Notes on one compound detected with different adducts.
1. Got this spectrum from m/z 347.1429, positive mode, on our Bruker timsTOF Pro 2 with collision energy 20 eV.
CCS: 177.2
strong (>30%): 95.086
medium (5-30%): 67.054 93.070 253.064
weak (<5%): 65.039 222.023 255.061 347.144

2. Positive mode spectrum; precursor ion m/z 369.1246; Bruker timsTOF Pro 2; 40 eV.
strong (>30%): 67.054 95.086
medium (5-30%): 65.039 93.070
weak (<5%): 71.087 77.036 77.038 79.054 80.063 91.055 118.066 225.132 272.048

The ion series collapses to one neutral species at 346.1356 from 347.1429 as [M+H]+, 346.1354 from 369.1246 as [M+Na]+.
{"formula": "C18H22N2O3S", "fragments": "from the [M+H]+ precursor, 253.064 C11H13N2O3S+, 95.086 C7H11+, 93.070 C7H9+, 67.054 C5H7+", "smiles": "Cc1nc(S(=O)(=O)N(C)C(C2CC2)C2CC2)c(-c2ccccc2)o1"}
